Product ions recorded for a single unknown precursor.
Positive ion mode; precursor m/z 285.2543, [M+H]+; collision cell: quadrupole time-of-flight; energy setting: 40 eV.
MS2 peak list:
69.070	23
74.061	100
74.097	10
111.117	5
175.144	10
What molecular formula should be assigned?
C16H32N2O2
What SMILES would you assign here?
CC(C)CNC(=O)CN(CCO)C(C)C1CCCCC1
